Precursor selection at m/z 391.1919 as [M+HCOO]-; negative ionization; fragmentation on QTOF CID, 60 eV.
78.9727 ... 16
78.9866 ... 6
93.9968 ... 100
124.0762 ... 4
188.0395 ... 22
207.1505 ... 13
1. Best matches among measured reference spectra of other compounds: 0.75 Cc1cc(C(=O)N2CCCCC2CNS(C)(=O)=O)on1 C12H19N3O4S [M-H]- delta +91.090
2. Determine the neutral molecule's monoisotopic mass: 346.1926
3. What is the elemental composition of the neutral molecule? C16H30N2O4S
4. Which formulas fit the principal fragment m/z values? 207.1505 C12H19N2O-; 188.0395 C7H10NO3S-; 124.0762 C7H10NO-; 93.9968 CH4NO2S-; 78.9866 CH3O2S-; 78.9727 HNO2S-
5. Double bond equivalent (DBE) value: 3
6. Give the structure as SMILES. CC(C)OC1CC(NC(=O)C2CCN(S(C)(=O)=O)CC2)C1(C)C
7. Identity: N-[2,2-dimethyl-3-(propan-2-yloxy)cyclobutyl]-1-methanesulfonylpiperidine-4-carboxamide
